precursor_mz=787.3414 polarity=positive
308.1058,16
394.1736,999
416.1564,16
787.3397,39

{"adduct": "[2M+H]+", "formula": "C20H22F3N3O2", "fragments": "394.1736 C20H23F3N3O2+", "instrument": "Bruker timsTOF Pro 2", "collision_energy": "20 eV", "ccs": "280.3"}
